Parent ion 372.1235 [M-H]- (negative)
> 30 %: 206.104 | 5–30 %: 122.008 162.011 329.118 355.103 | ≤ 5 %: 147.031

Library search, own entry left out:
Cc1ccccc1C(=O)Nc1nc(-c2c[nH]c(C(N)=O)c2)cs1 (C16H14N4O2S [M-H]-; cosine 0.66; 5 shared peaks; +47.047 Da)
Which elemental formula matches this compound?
C16H19N7O2S
Proposed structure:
CN(C)CCn1ccc(C(=O)Nc2nc(-c3c[nH]c(C(N)=O)c3)cs2)n1
Which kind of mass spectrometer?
Bruker timsTOF Pro 2
Energy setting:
40 eV
CCS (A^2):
204.8
